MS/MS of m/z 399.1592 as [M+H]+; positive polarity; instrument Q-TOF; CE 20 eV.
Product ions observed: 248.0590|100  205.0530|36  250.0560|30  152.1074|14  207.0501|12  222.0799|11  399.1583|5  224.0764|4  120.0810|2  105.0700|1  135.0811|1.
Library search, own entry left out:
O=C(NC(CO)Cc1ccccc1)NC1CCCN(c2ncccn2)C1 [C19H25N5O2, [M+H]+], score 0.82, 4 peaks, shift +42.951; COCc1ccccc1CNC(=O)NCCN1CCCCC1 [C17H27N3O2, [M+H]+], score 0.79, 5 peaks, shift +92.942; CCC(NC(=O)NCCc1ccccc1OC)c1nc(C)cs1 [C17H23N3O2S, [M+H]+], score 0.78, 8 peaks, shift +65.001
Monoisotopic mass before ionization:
398.1510
Based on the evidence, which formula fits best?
C21H23ClN4O2
The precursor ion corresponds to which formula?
C21H24ClN4O2+
Identify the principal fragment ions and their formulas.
248.0590 C12H11ClN3O+; 222.0799 C11H13ClN3+; 205.0530 C11H10ClN2+; 152.1074 C9H14NO+
For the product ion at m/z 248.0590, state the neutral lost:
C9H13NO
Molecular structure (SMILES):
COCc1ccccc1CNC(=O)NC(c1ccc(Cl)cc1)c1nccn1C
